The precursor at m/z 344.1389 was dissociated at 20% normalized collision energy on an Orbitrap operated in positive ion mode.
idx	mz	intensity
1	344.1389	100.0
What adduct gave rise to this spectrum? [M+H]+
Empirical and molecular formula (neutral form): C21H17N3O2
